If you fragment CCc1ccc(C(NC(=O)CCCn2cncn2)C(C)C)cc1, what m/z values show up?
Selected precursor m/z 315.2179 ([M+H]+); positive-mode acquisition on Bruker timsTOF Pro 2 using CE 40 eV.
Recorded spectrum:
m/z: 86.060; 91.054; 105.070; 117.070; 119.086; 133.102; 161.133
rel_int: 14; 5; 2; 2; 100; 8; 13
label: C4H8NO+; C7H7+; C8H9+; C9H9+; C9H11+; C10H13+; C12H17+
